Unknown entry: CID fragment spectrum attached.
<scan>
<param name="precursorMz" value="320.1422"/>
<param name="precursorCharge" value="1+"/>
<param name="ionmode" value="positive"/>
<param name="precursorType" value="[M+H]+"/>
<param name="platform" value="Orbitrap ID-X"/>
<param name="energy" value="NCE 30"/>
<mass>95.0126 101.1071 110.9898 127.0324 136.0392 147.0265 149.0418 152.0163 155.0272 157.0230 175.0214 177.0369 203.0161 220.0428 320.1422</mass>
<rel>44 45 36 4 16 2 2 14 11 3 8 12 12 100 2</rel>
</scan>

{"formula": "C16H21N3O2S", "smiles": "CN1CCN(C(CNC(=O)c2ccco2)c2ccsc2)CC1"}
